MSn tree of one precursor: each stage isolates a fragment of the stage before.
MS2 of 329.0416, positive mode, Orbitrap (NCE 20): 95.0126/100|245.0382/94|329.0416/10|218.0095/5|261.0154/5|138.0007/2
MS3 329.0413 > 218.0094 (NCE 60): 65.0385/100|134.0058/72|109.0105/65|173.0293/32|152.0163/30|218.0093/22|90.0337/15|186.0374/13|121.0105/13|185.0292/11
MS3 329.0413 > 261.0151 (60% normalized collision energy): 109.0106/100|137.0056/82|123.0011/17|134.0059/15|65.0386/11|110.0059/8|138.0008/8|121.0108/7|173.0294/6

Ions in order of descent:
C16H13N2O2S2+ -(C5H5NO2)-> C11H8NS2+
C16H13N2O2S2+ -(C4H4O)-> C12H9N2OS2+
1. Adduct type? [M+H]+
2. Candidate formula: C16H12N2O2S2
3. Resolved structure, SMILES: O=C(c1ccco1)N1N=C(c2cccs2)CC1c1cccs1
